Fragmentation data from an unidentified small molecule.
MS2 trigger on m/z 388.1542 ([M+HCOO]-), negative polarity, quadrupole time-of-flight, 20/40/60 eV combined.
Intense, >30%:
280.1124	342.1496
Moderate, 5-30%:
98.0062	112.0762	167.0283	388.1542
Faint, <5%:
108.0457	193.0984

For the [M+HCOO]- case the neutral comes to 388.1542 - 44.9982 = 343.1560 Da.
Of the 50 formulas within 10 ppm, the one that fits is C15H25N3O4S (-1.7 ppm, RDBE 5).
Going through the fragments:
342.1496 C15H24N3O4S-, loss of formic acid from the adduct (CH2O2)
280.1124 C13H18N3O2S-, loss of C3H8O4
167.0283 C7H7N2OS-, loss of C9H19NO5
112.0762 C6H10NO-, loss of C10H16N2O5S
98.0062 C4H4NS-, loss of C12H22N2O6
Give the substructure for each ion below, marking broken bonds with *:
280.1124 *C1(CNC(=O)NC(C)c2nc(C)cs2)CCOCC1
167.0283 *C(=O)NC(C)c1nc(C)cs1
112.0762 *NCC1(*)CCOCC1
98.0062 *c1nc(C)cs1
Note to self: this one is Cc1csc(C(C)NC(=O)NCC2(OCCO)CCOCC2)n1, C15H25N3O4S.
